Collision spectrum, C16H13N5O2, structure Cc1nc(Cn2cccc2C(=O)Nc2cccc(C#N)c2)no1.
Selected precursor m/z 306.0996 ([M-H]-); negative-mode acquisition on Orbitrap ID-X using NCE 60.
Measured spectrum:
dominant, 30-100% at m/z 117.045 [C7H5N2-] / 66.034 [C4H4N-] / 41.998 [CNO-].
intermediate, 5-30% at m/z 167.061 [C11H7N2-].
minor, 0-5% at m/z 210.067 [C12H8N3O-] / 192.056 [C12H6N3-] / 143.024 [C8H3N2O-] / 121.040 [C6H5N2O-] / 109.040 [C5H5N2O-] / 91.030 [C5H3N2-].
